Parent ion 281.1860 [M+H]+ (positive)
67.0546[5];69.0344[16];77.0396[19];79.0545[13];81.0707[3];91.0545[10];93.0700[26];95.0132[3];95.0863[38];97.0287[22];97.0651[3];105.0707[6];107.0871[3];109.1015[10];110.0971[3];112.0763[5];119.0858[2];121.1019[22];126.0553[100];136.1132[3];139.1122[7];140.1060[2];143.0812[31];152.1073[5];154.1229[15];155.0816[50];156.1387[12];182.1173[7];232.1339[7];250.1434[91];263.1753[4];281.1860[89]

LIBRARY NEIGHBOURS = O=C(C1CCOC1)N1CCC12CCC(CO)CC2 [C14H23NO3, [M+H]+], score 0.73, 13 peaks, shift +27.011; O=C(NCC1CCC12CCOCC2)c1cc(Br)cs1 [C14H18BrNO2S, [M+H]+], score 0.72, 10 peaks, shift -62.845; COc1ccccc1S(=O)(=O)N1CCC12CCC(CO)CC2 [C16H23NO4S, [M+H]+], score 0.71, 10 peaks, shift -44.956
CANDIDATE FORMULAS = C15H24N2O3 (+0.1 ppm), C13H26F2N2S (+0.9 ppm), C15H27ClF2 (+6.4 ppm), C14H29ClO3 (-6.4 ppm), C15H24F4 (-9.6 ppm); 14 CHNOPSFCl formulas within 10 ppm
FORMULA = C15H24N2O3
PRECURSOR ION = C15H25N2O3+
NEUTRAL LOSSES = CH5N (methylamine) to 250.1434
SMILES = CNC(=O)C1(C(=O)N2CCC3(CCOCC3)C2C)CC1
INSTRUMENT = Bruker timsTOF Pro 2
COLLISION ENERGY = stepped 20/40/60 eV
CCS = 166.4
